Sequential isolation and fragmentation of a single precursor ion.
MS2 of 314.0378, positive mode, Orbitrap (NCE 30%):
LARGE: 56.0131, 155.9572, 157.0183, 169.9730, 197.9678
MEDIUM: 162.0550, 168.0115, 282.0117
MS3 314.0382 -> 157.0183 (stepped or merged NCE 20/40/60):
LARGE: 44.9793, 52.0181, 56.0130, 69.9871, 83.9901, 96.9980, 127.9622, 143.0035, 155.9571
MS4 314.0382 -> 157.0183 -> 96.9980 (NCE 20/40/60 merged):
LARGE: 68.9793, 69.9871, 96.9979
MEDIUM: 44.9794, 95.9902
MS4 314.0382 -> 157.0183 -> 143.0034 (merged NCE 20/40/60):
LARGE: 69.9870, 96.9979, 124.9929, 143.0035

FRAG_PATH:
C10H12N5O3S2+ -(C6H7NO2S)-> C4H5N4OS+ -(H2N3O)-> C4H3NS+
1. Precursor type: [M+H]+
2. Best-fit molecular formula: C10H11N5O3S2
3. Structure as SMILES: COC(=O)c1sccc1NC(=O)CSc1nnnn1C
4. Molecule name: methyl 3-({[(1-methyl-1H-tetraazol-5-yl)sulfanyl]acetyl}amino)-2-thiophenecarboxylate
